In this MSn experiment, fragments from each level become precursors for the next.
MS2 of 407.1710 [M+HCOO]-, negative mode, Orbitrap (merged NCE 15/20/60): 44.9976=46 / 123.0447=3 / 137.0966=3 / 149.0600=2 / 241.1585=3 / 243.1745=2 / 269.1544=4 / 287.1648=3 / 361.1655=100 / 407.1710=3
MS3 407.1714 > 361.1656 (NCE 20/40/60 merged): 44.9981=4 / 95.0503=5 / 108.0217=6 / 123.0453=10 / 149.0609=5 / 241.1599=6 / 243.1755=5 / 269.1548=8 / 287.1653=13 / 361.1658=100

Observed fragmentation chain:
C21H27O8- -(CH2O2)-> C20H25O6-
1. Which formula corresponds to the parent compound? C20H26O6
2. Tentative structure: C=C1C(=O)C23C(=O)OC4CCC(C)(C)C5C(O)OCC45C2CCC1C3O
3. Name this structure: Enmein, 13-deoxy-19-hydroxy-, (19R)-
